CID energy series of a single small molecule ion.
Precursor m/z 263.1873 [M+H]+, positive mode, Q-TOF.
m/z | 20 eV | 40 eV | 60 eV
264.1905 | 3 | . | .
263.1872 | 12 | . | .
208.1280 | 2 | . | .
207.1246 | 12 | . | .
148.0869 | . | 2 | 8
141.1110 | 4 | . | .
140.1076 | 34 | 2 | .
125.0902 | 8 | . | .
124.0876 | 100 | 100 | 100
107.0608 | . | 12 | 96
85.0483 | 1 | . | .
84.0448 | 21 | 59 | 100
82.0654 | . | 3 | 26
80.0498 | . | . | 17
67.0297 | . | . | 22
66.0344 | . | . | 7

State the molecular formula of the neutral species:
C14H22N4O
Structure, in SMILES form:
Cc1cc(C)nc(NC2CC(=O)N(C(C)(C)C)C2)n1
